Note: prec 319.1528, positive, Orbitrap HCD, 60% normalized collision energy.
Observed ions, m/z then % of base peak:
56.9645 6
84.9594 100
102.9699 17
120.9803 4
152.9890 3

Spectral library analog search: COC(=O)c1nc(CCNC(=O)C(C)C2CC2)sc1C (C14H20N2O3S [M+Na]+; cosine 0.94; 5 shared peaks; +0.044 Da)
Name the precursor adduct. [M+Na]+
Monoisotopic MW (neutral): 296.1637
Provide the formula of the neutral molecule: C17H20N4O
